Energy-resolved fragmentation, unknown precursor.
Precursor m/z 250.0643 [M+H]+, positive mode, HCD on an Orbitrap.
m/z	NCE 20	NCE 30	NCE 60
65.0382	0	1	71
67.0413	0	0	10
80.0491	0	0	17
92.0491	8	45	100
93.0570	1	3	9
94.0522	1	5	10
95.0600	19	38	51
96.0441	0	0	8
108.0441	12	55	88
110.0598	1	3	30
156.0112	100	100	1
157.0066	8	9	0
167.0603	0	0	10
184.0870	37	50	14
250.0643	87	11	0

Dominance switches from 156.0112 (C6H6NO2S+) to 92.0491 (C6H6N+) across the collision energy range.
{"formula": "C11H11N3O2S", "class": "Benzenoids > Benzene and substituted derivatives > Benzenesulfonamides", "name": "sulfapyridine", "smiles": "Nc1ccc(S(=O)(=O)Nc2ccccn2)cc1"}
